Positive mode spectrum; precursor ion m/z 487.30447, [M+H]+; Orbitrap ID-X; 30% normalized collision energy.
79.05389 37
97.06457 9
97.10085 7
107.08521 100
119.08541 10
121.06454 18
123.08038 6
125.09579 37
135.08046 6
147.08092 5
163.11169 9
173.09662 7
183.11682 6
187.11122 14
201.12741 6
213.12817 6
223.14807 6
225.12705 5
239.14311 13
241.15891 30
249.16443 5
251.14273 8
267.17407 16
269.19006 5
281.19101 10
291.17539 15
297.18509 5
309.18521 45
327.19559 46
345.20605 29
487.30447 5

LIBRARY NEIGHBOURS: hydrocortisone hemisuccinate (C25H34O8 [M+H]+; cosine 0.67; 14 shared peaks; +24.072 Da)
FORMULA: C29H42O6
FRAGMENTS: 327.19559 C21H27O3+; 309.18521 C21H25O2+; 107.08521 C8H11+
CLASS: Steroids and steroid derivatives / Pregnane steroids
SMILES: CC12CCC(=O)C=C1CCC1C2C(O)CC2(C)C1CCC2(O)C(=O)COC(=O)CCC1CCCC1
NAME: Hydrocortisone cypionate
